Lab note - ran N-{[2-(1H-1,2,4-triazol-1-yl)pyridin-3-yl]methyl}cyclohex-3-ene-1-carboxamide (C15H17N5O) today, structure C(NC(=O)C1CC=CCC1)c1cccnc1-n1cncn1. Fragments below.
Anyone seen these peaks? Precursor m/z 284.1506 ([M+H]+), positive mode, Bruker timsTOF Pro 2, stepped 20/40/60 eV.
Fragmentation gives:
284.151(31%) <C15H18N5O+>
176.094(100%) <C8H10N5+>
159.067(51%) <C8H7N4+>
149.083(8%)
132.056(20%)
109.065(4%) <C7H9O+>
107.061(8%) <C6H7N2+>
105.045(8%) <C6H5N2+>
104.050(3%) <C7H6N+>
81.070(82%) <C6H9+>
79.054(28%) <C6H7+>
77.039(7%) <C6H5+>
Ion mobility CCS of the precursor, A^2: 164.7
